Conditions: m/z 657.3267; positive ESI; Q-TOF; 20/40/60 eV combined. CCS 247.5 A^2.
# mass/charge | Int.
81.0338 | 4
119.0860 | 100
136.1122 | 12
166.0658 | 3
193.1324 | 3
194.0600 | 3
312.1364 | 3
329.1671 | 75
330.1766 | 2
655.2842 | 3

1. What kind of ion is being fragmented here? [2M+H]+
2. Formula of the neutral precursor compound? C19H21FN2O2
3. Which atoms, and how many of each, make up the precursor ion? C38H43F2N4O4+
4. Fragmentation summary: 166.0658 C9H9FNO+, 136.1122 C9H14N+, 119.0860 C9H11+
5. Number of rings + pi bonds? 10
6. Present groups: amide; benzene ring; aryl fluoride
7. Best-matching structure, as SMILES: CCc1ccc(CNC(=O)CNC(=O)Cc2cccc(F)c2)cc1
